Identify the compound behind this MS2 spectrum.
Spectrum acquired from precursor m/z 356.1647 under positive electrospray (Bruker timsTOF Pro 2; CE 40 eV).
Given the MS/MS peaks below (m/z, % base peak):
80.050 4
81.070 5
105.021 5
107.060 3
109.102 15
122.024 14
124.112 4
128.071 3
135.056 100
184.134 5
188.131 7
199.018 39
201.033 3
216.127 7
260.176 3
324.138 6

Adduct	[M+H]+
Formula	C16H25N3O4S
Smiles	CCCC1(COC)CCCN1C(=O)c1ccc(S(=O)(=O)NC)nc1
